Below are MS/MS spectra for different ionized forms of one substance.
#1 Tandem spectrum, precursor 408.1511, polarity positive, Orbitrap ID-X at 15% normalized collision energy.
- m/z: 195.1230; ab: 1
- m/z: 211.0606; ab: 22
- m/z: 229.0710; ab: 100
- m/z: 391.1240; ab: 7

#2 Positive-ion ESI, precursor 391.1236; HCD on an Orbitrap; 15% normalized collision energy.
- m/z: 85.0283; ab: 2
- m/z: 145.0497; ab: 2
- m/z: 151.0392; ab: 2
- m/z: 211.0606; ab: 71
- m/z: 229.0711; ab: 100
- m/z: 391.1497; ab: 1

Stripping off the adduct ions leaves 390.1173 from 408.1511 as [M+NH4]+; 390.1163 from 391.1236 as [M+H]+.
What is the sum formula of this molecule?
C16H22O11
What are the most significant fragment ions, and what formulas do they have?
from the [M+NH4]+ precursor, 391.1240 C16H23O11+; 229.0710 C10H13O6+; 211.0606 C10H11O5+
Structure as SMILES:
C1(O)C(OC2OC=C(C(=O)O)C3CC(=O)OC(C)C23)OC(CO)C(O)C1O
Family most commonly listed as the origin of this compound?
Oleaceae
